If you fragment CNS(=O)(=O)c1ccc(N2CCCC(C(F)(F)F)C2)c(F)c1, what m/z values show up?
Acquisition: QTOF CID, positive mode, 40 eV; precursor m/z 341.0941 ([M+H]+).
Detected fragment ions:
strong (>30%): 217.045 [C8H10FN2O2S+] 341.095 [C13H17F4N2O2S+]
medium (5-30%): 91.036 [C4H5F2+] 97.045 [C6H6F+] 110.041 117.052 [C6H7F2+] 123.048 124.057 126.035 136.057 174.003 [C6H5FNO2S+] 215.029 [C8H8FN2O2S+] 231.061 [C9H12FN2O2S+] 232.069 246.091 [C12H12F4N+] 247.099 262.086
weak (<5%): 77.020 [C3H3F2+] 137.063 150.072 [C9H9FN+]
Ion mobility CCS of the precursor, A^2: 174.5
